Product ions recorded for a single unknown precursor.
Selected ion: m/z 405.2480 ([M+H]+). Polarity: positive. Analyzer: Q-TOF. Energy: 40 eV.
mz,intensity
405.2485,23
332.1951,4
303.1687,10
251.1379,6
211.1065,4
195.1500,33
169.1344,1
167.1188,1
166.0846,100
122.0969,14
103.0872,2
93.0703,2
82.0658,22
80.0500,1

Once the [M+H]+ adduct is accounted for, M = 405.2480 - 1.0073 = 404.2407 Da.
Accurate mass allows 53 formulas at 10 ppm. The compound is C19H31F3N4O2 (+2.0 ppm, 5 rings plus double bonds).
Peak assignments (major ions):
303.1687 C15H22F3N2O+, loss of C4H10N2O
251.1379 C11H18F3N2O+, loss of C8H14N2O
166.0846 C7H11F3N+, loss of C12H21N3O2
122.0969 C8H12N+, loss of C11H20F3N3O2
82.0658 C5H8N+, loss of C14H24F3N3O2
Give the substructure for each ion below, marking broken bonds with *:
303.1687 *C1CCC(*)CC(NC(=O)CN2CCC(C(F)(F)F)CC2)C1
251.1379 *CC(C*)NC(=O)CN1CCC(C(F)(F)F)CC1
166.0846 *CN1CCC(C(F)(F)F)CC1
122.0969 *CN1C2CCC1CC(*)C2
This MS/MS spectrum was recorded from CN(C)C(=O)CN1C2CCC1CC(NC(=O)CN1CCC(C(F)(F)F)CC1)C2, which has the formula C19H31F3N4O2.
